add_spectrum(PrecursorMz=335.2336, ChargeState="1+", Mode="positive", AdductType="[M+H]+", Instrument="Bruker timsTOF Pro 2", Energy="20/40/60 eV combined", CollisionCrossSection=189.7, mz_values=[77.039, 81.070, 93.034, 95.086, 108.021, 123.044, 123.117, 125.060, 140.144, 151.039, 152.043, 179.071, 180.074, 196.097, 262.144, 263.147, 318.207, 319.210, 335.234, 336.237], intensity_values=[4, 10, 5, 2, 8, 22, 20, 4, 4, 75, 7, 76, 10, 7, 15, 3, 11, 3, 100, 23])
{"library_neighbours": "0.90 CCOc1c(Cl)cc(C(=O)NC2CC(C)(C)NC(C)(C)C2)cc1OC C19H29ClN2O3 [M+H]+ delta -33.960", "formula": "C19H30N2O3", "diagnostic_ions": "77.039 = phenyl", "rdbe": "6", "smiles": "CCOc1ccc(C(=O)NC2CC(C)(C)NC(C)(C)C2)cc1OC", "name": "4-ethoxy-3-methoxy-N-(2,2,6,6-tetramethylpiperidin-4-yl)benzamide"}
